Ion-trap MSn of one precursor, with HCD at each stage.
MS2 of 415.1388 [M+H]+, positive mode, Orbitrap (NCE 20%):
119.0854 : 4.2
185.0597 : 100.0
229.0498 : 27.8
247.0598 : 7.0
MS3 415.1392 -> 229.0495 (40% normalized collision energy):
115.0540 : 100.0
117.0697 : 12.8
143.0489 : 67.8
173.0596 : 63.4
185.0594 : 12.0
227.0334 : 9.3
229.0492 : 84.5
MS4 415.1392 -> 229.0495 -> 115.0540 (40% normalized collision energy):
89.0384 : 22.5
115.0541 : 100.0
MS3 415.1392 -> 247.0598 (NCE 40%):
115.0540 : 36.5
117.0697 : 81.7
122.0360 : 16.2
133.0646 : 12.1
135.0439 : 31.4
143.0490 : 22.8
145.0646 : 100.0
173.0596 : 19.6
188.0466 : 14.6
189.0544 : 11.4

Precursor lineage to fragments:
C22H23O8+ -(C9H14O4)-> C13H9O4+ -(C4H2O4)-> C9H7+
C22H23O8+ -(C9H12O3)-> C13H11O5+
1. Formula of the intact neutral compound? C22H22O8
2. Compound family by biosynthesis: Shikimates and Phenylpropanoids / Lignans
3. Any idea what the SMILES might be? COc1cc(C2c3cc4c(cc3C(O)C3COC(=O)C23)OCO4)cc(OC)c1OC
4. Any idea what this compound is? (-)-epipodophyllotoxin
